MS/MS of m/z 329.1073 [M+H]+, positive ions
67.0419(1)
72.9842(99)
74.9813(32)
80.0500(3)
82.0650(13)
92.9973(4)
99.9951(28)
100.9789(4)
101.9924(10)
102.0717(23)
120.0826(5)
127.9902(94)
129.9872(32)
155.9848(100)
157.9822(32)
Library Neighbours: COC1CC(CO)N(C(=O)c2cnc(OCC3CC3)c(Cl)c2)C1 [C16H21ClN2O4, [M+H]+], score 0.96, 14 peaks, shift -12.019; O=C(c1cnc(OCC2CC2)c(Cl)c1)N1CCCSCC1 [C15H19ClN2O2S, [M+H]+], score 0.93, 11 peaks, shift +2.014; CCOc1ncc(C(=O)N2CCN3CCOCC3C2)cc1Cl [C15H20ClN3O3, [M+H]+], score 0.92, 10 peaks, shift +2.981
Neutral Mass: 328.0990
Candidate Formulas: C15H18ClFN2O3 (+3.1 ppm), C8H12F4N8O2 (-5.8 ppm), C8H15ClF2N8O2 (+7.8 ppm), C12H18F2O8 (+9.3 ppm), C13H17F5N2S (-9.9 ppm); 72 CHNOPSFCl formulas within 10 ppm
Formula: C15H18ClFN2O3
Fragments: 155.9848 C6H3ClNO2+, 127.9902 C5H3ClNO+, 120.0826 C5H11FNO+, 102.0717 C5H9FN+, 99.9951 C4H3ClN+, 82.0650 C5H8N+, 80.0500 C5H6N+
Smiles: O=C(c1cnc(OCC2CC2)c(Cl)c1)N1CC(F)CC1CO
Instrument: Bruker timsTOF Pro 2
Collision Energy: 60 eV
Ccs: 180.6
